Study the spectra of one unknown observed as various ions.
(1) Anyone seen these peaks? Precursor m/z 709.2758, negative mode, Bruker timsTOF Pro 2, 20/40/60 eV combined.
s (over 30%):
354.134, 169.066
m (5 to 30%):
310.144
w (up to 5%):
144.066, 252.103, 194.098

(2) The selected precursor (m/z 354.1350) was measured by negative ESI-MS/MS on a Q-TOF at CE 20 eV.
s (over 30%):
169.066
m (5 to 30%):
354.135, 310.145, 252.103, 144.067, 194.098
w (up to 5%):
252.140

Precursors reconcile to 355.1415 from 709.2758 as [2M-H]-, 355.1423 from 354.1350 as [M-H]-.
1. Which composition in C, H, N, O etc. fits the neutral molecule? C20H21NO5
2. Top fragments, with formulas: from the [2M-H]- precursor, 354.134 C20H20NO5-; 310.144 C19H20NO3-; 252.103 C16H14NO2-; 169.066 C12H9O-; 144.066 C6H10NO3-
3. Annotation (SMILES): O=C(O)CC1COCCN1C(=O)COc1ccccc1-c1ccccc1
